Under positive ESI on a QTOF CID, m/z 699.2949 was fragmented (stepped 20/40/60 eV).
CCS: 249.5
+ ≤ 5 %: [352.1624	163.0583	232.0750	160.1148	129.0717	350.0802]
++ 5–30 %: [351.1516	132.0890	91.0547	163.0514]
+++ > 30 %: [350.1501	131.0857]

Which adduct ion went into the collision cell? [2M+H]+
Exact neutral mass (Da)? 349.1426
Suggest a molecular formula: C20H19N3O3
Formula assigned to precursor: C40H39N6O6+
Q: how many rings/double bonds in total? 13
Give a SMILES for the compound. O=C(COc1ccc(-c2nnco2)cc1)NC(c1ccccc1)C1CC1
